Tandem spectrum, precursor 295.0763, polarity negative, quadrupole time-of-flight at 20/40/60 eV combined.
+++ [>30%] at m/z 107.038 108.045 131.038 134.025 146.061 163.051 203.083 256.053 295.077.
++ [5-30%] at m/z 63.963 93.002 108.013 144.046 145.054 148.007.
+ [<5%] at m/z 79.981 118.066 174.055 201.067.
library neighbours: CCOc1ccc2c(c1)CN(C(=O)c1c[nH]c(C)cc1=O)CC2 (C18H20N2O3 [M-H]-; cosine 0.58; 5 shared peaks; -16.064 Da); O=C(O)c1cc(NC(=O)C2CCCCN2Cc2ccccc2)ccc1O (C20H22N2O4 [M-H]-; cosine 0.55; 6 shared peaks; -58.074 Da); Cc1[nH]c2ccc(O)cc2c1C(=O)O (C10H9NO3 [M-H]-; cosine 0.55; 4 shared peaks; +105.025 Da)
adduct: [M-H]-
formula: C13H16N2O4S
fragments: 256.053 C10H12N2O4S-, 203.083 C11H11N2O2-, 163.051 C8H7N2O2-, 146.061 C9H8NO-, 134.025 C7H4NO2-, 131.038 C8H5NO-, 108.045 C6H6NO-, 107.038 C6H5NO-
groups: amide, sulfonamide, benzene ring, alkyne
smiles: c1ccc(OCC#C)cc1NC(=O)CNS(=O)(=O)CC
